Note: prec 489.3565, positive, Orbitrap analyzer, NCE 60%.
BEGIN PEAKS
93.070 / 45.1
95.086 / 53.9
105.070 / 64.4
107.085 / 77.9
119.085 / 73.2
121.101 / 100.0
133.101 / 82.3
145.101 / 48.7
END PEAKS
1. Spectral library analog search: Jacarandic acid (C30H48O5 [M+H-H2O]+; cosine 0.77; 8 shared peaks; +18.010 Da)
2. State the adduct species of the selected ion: [M+H-H2O]+
3. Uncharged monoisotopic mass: 506.3607
4. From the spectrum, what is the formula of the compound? C30H50O6
5. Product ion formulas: 145.101 C11H13+; 133.101 C10H13+; 121.101 C9H13+; 119.085 C9H11+; 107.085 C8H11+; 105.070 C8H9+; 95.086 C7H11+; 93.070 C7H9+
6. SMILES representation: CC1CC(C(O)C(C)(C)O)OC2CC3(C)C4(C)CCC5C(C)(C)C(=O)CCC5(C)C4CCC3(O)C12O
